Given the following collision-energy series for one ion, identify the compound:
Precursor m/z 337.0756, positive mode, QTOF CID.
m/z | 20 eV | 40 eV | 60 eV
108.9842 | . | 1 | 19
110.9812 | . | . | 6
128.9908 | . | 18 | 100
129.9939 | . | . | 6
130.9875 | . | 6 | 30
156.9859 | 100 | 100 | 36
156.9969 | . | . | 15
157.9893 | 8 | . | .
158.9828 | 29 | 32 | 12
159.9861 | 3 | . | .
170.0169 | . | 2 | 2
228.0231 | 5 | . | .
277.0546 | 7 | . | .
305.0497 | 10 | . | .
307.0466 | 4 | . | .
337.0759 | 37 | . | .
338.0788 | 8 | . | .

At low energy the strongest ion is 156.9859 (C7H3ClFO+), but at high energy 128.9908 (C6H3ClF+) outgrows it.
Q: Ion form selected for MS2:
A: [M+H]+
Q: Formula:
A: C16H14ClFN2O3
Q: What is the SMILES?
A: COC(=O)CN(C(=O)c1cccc(F)c1Cl)c1cccc(C)n1
